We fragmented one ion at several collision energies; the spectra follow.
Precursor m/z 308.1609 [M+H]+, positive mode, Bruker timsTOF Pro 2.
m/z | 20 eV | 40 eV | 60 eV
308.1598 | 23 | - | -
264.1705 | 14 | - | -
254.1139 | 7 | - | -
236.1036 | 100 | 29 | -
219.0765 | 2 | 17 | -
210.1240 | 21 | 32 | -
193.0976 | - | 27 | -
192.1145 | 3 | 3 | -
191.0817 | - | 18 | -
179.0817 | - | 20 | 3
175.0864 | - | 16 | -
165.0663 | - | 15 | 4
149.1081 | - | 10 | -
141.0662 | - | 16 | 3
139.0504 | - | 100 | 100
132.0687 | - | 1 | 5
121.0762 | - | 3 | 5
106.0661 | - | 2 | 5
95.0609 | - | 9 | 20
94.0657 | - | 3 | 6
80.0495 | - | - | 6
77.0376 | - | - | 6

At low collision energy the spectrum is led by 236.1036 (C11H14N3O3+); at high energy, 139.0504 (C6H7N2O2+) takes over.
Question: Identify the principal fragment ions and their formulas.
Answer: 264.1705 C14H22N3O2+; 236.1036 C11H14N3O3+; 219.0765 C11H11N2O3+; 210.1240 C10H16N3O2+; 193.0976 C10H13N2O2+; 191.0817 C10H11N2O2+; 179.0817 C9H11N2O2+; 175.0864 C10H11N2O+
Question: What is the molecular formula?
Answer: C15H21N3O4
Question: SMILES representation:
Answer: C1(c2cc(C(=O)O)n(C)n2)CCCN(C(=O)OCC2CC2)C1
